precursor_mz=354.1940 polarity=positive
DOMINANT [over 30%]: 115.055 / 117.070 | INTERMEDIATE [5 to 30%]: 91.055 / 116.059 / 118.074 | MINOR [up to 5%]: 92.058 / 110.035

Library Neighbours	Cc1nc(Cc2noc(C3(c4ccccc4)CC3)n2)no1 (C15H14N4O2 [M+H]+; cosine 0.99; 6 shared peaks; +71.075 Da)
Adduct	[M+H]+
Neutral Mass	353.1852
Candidate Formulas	C10H25FN9O2P (+4.1 ppm), C19H23N5O2 (+4.4 ppm), C19H31NOS2 (+5.7 ppm), C13H28FN5O3S (-8.4 ppm); 33 CHNOPSFCl formulas within 10 ppm
Formula	C19H23N5O2
Smiles	NC(=O)c1ncn(C2CCN(C(=O)C3(c4ccccc4)CC3)CC2)c1N
Instrument	Bruker timsTOF Pro 2
Collision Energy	60 eV
Ccs	182.4
